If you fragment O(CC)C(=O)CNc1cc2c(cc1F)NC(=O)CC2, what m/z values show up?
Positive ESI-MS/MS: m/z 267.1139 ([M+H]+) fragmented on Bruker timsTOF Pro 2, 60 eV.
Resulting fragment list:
|| m/z || abundance || ion ||
|| 77.0393 || 16 ||  ||
|| 91.0549 || 20 ||  ||
|| 104.0503 || 23 ||  ||
|| 109.0454 || 16 || C7H6F+ ||
|| 110.0532 || 14 || C7H7F+ ||
|| 111.0482 || 11 || C6H6FN+ ||
|| 117.0578 || 16 || C8H7N+ ||
|| 118.0657 || 15 || C8H8N+ ||
|| 122.0407 || 12 || C7H5FN+ ||
|| 124.0563 || 42 || C7H7FN+ ||
|| 125.0637 || 29 || C7H8FN+ ||
|| 128.0502 || 11 ||  ||
|| 131.0610 || 66 ||  ||
|| 136.0565 || 42 || C8H7FN+ ||
|| 137.0516 || 38 || C7H6FN2+ ||
|| 151.0672 || 100 || C8H8FN2+ ||
|| 152.0746 || 42 || C8H9FN2+ ||
|| 161.0521 || 10 || C9H6FN2+ ||
|| 193.0779 || 16 || C10H10FN2O+ ||
